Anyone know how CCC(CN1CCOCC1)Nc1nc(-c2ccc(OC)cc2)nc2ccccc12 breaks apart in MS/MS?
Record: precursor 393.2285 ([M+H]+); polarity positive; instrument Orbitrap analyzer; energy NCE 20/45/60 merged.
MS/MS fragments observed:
393.2288(100)
142.1222(61)
100.0751(50)
306.1603(38)
252.1130(6)
291.1366(4)
235.0865(4)
56.0491(4)
237.1014(3)
70.0647(3)
86.0595(3)
234.1021(3)
55.0539(2)
